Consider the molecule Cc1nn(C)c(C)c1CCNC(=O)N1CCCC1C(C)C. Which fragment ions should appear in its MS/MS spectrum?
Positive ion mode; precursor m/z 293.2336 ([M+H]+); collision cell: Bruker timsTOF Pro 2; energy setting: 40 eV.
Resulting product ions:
mass  I  Ion
84.0813  34  C5H10N+
95.0860  16  C7H11+
97.1018  9  C7H13+
98.0973  26  C6H12N+
112.1124  13  C7H14N+
137.1078  100  C8H13N2+
140.1077  33  C8H14NO+
180.1138  38  C9H14N3O+
